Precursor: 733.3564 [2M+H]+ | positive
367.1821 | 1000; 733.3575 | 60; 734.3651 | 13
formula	C22H23FN2O2
precursor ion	C44H47F2N4O4+
fragments	367.1821 C22H24FN2O2+
instrument	Bruker timsTOF Pro 2
collision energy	20 eV
ccs	255.6
